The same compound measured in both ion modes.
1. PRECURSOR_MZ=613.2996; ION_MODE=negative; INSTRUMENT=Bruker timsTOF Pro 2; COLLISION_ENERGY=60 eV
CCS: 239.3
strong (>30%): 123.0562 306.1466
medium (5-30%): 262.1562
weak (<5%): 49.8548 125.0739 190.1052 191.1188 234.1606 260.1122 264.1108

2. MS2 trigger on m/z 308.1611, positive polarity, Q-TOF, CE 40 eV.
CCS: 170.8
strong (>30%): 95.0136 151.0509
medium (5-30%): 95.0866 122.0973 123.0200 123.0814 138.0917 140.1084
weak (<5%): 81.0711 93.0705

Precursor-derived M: 307.1534 from 613.2996 as [2M-H]-, 307.1538 from 308.1611 as [M+H]+.
1. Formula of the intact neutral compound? C15H21N3O4
2. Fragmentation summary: from the [M+H]+ precursor, 151.0509 C7H7N2O2+; 140.1084 C8H14NO+; 123.0814 C8H11O+; 95.0866 C7H11+; 95.0136 C5H3O2+
3. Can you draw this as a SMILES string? CCn1nc(C(=O)N2CCCCC2CCC(=O)O)ccc1=O
